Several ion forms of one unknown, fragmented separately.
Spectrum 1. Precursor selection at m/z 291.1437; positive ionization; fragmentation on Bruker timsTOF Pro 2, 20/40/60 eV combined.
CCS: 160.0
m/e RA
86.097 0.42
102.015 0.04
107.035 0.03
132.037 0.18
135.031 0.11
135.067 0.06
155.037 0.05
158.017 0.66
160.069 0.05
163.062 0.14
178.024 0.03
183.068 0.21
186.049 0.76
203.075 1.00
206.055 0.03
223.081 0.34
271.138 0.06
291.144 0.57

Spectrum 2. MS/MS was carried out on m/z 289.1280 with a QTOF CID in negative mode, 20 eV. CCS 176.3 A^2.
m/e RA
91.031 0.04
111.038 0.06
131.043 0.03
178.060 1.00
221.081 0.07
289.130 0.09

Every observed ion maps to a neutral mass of 290.1364 from 291.1437 as [M+H]+; 290.1353 from 289.1280 as [M-H]-.
Formula	C12H17F3N4O
Fragments	from the [M-H]- precursor, 178.060 C6H7F3N3-; 91.031 C5H3N2-
Smiles	CCn1ncc(NC(=O)NC(C)C2CC2)c1C(F)(F)F
Name	3-[(1R)-1-cyclopropylethyl]-1-[1-ethyl-5-(trifluoromethyl)-1H-pyrazol-4-yl]urea
